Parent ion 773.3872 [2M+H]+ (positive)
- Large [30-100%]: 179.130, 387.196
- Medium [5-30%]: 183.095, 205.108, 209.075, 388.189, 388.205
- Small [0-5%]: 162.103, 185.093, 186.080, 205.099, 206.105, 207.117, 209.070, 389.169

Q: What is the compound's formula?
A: C19H26N6OS
Q: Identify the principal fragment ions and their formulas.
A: 387.196 C19H27N6OS+, 205.108 C10H13N4O+, 179.130 C9H15N4+
Q: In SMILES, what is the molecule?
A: CCC1CCc2nc(NC(=O)NC3CCN(c4cccnn4)CC3)sc2C1
Q: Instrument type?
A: Bruker timsTOF Pro 2
Q: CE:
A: 20/40/60 eV combined
